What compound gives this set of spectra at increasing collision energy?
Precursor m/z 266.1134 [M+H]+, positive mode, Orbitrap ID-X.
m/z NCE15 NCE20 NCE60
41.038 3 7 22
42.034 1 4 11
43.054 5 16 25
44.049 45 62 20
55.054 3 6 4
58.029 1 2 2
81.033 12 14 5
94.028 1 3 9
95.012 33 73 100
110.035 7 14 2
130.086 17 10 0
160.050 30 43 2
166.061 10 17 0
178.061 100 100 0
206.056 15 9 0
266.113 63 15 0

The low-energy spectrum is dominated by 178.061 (C8H8N3O2+), the high-energy spectrum by 95.012 (C5H3O2+).
{"fragments": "206.056 C9H8N3O3+, 178.061 C8H8N3O2+, 166.061 C7H8N3O2+, 160.050 C8H6N3O+, 130.086 C6H12NO2+, 110.035 C4H4N3O+, 95.012 C5H3O2+, 81.033 C5H5O+", "formula": "C12H15N3O4", "smiles": "c1(CNC(=O)COCCC)noc(-c2ccco2)n1"}
